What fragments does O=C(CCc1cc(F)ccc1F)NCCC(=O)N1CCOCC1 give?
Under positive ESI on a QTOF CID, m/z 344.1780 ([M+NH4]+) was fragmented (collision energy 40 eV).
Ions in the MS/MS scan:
STRONG, over 30%: m/z 84.045 [C4H6NO+], 137.051
MEDIUM, 5 to 30%: m/z 97.102, 112.040, 148.056 [C9H7FN+], 191.062, 203.062, 248.084
WEAK, up to 5%: m/z 94.029 [C5H4NO+], 95.030, 126.129, 219.057
